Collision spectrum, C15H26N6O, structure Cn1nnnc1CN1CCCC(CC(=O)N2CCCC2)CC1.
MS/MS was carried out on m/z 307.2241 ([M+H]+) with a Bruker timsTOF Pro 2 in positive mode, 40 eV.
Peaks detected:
strong (>30%): 223.1808 [C13H23N2O+] 194.1542 [C12H20NO+] 180.1387 [C11H18NO+] 154.1231 [C9H16NO+] 152.1073 [C9H14NO+] 124.1125 [C8H14N+] 110.0968 [C7H12N+] 98.0605 [C5H8NO+] 84.0813 [C5H10N+]
medium (5-30%): 134.0970 [C9H12N+] 112.1125 [C7H14N+] 72.0813 [C4H10N+]
